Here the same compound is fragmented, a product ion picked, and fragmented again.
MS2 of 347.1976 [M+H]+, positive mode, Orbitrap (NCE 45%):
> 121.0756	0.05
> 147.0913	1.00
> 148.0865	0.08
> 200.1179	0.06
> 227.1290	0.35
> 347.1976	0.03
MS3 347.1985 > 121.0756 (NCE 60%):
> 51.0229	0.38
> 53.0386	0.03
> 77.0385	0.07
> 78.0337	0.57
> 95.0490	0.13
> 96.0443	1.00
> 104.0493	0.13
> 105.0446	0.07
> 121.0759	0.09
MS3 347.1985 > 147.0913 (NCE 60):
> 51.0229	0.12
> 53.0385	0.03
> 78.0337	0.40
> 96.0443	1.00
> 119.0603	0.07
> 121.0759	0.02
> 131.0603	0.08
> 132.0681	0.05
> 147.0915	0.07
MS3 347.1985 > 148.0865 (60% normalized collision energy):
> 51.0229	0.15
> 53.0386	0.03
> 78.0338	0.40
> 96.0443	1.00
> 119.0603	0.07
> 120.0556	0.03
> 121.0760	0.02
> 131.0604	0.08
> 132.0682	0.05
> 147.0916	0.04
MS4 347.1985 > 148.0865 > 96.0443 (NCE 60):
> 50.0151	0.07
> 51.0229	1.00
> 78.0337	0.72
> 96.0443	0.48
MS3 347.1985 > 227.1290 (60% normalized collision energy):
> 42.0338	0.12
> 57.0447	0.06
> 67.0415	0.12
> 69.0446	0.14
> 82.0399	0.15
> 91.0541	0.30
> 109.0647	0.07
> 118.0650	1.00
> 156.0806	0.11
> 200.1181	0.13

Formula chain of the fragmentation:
C20H23N6+ -(C13H14N4)-> C7H9N2+
C20H23N6+ -(C11H12N4)-> C9H11N2+
C20H23N6+ -(C12H13N3)-> C8H10N3+
C20H23N6+ -(C7H8N2)-> C13H15N4+
Question: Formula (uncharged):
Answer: C20H22N6
Question: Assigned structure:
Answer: Cc1cccc(-c2nnc(C)c(N3CCN(c4ccccn4)CC3)n2)c1
Question: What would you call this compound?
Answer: 6-METHYL-3-(3-METHYLPHENYL)-5-[4-(PYRIDIN-2-YL)PIPERAZIN-1-YL]-1,2,4-TRIAZINE
